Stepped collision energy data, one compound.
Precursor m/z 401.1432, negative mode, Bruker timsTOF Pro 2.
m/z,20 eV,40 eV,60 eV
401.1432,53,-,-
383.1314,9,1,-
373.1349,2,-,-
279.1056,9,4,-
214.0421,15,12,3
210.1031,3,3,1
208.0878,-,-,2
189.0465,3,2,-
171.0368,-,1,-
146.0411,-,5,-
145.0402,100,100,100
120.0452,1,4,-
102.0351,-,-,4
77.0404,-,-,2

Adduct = [M-H]-
Fragments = 214.0421 C11H5FN3O-
Formula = C23H19FN4O2
Smiles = O=C(NC1(c2noc(-c3cnc4c(F)cccc4c3)n2)CCCC1)c1ccccc1
